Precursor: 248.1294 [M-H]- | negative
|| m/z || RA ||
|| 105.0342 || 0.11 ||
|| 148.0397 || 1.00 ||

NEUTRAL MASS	249.1365
FORMULA	C14H19NO3
SMILES	CCC(=O)Nc1ccc(C)c(OC2CCOC2)c1
NAME	N-[4-methyl-3-(oxolan-3-yloxy)phenyl]propanamide
INSTRUMENT	Bruker timsTOF Pro 2
COLLISION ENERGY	60 eV
CCS	164.0
